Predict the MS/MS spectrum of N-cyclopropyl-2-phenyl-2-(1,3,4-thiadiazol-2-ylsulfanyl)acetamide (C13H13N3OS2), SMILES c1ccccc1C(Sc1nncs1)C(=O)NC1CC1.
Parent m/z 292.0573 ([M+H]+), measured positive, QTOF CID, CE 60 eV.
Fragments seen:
77.0387 48% "C6H5+",
79.0547 4% "C6H7+",
89.0391 11% "C7H5+",
90.0469 33% "C7H6+",
91.0548 73% "C7H7+",
102.0465 3% "C8H6+",
103.0549 66% "C8H7+",
104.0498 16% "C7H6N+",
105.0703 2%,
106.0660 5% "C7H8N+",
115.0542 6%,
117.0582 5% "C8H7N+",
117.0698 5%,
118.0416 11%,
118.0651 3% "C8H8N+",
121.0115 10% "C7H5S+",
127.0546 39%,
128.0627 100%,
130.0655 6% "C9H8N+",
146.0970 11% "C10H12N+"
